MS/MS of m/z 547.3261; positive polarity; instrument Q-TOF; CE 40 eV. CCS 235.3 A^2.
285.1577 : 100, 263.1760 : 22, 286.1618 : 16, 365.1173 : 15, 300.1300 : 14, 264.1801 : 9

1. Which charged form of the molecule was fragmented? [2M+Na]+
2. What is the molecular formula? C15H22N2O2
3. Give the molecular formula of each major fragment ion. 285.1577 C15H22N2NaO2+
